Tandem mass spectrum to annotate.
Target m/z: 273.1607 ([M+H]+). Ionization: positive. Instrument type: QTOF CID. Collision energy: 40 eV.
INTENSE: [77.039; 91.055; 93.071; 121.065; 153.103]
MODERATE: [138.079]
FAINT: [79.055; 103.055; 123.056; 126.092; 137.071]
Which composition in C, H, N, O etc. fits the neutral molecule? C16H20N2O2. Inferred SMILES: CC(C)(C)c1cc(=O)n(Cc2ccc(CO)cc2)cn1.
